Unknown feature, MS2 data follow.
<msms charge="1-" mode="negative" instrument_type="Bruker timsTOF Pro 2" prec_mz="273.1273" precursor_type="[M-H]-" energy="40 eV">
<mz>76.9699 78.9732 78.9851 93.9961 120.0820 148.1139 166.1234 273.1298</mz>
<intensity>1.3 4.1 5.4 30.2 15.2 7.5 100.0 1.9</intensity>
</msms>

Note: [M-H]- assumed; M = 273.1273 + 1.0073 = 274.1346 Da.
Q: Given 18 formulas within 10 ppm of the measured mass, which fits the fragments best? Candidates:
C12H22N2O3S -2.0 ppm, 100%
C9H20F2N2O5 +2.0 ppm, 87%
C12H19FN2O4 +6.2 ppm, 97%
The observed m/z 78.9732 matches HNO2S-, which is contained in C12H22N2O3S and absent from C12H19FN2O4.
Best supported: C12H22N2O3S, mass error -2.0 ppm, RDBE 3.
So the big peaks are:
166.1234 C10H16NO-, loss of C2H5NO2S
148.1139 C10H14N-, loss of C2H7NO3S
120.0820 C8H10N-, loss of C4H11NO3S
93.9961 CH4NO2S-, loss of C11H17NO
78.9851 CH3O2S-, loss of C11H18N2O
78.9732 HNO2S-, loss of C12H20NO
These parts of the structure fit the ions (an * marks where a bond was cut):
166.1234 *CC(=O)NCC1CC2CCC1C2
93.9961 *NS(C)(=O)=O
78.9851 *S(C)(=O)=O
78.9732 *NS(*)(=O)=O
This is N-({bicyclo[2.2.1]heptan-2-yl}methyl)-3-methanesulfonamidopropanamide (C12H22N2O3S): CS(=O)(=O)NCCC(=O)NCC1CC2CCC1C2
Stereo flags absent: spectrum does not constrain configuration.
